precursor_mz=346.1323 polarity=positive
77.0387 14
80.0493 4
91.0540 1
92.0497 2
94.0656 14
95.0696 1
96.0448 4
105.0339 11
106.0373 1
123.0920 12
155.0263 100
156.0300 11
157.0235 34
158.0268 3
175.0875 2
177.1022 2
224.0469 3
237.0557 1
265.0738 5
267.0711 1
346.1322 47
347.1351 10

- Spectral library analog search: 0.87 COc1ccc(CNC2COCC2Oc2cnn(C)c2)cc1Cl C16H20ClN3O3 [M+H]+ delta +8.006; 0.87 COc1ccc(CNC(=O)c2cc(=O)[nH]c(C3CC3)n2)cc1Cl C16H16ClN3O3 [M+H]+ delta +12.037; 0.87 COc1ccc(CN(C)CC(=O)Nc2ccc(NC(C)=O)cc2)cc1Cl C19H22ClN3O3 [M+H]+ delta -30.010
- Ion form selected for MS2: [M+H]+
- what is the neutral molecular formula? C18H20ClN3O2
- Key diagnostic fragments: 77.0387 = phenyl
- Structure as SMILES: COc1ccc(CNC2CC(=O)N(C)C2c2cccnc2)cc1Cl
- MS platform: Bruker timsTOF Pro 2
- Collision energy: 20/40/60 eV combined
- Collision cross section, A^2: 175.5
